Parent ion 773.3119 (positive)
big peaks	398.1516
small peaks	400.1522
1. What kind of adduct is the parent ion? [2M+Na]+
2. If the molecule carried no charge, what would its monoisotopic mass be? 375.1617
3. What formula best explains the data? C19H25N3O3S
4. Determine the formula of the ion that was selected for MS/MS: C38H50N6NaO6S2+
5. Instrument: Bruker timsTOF Pro 2
6. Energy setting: 20 eV
7. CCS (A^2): 271.9
